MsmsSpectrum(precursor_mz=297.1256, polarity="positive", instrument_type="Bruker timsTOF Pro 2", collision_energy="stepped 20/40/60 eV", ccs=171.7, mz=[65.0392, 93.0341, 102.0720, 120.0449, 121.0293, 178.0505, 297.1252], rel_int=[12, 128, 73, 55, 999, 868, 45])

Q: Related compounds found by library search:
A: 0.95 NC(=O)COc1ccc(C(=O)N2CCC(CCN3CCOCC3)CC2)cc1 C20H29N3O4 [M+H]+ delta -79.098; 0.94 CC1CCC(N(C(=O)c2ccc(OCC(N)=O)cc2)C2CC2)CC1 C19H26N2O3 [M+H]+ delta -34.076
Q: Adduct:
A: [M+H]+
Q: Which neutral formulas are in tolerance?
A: C15H21O4P (+2.0 ppm), C14H23ClF2S (+2.1 ppm), C14H17FN2O4 (+3.7 ppm), C11H22Cl2N4O (+4.2 ppm), C10H22ClN4O2P (+4.8 ppm); 33 CHNOPSFCl formulas within 10 ppm
Q: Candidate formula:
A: C14H17FN2O4
Q: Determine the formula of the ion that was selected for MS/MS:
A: C14H18FN2O4+
Q: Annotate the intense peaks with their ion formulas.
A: 120.0449 C7H6NO+, 102.0720 C5H9FN+
Q: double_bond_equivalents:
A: 7
Q: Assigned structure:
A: NC(=O)COc1ccc(C(=O)N2CC(F)CC2CO)cc1
